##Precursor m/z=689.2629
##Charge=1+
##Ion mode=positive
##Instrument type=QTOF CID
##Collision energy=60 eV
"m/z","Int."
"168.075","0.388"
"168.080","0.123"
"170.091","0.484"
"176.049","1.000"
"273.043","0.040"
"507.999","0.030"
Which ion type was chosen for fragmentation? [2M+H]+
Composition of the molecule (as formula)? C17H17FN4O3
What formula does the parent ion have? C34H35F2N8O6+
What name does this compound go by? 6-fluoro-4-methyl-2-[2-(5-methyl-1,3,4-oxadiazol-2-yl)morpholine-4-carbonyl]-1H-indole
Structure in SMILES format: o1c(C)nnc1C1CN(C(=O)c2cc3c(C)cc(F)cc3[nH]2)CCO1
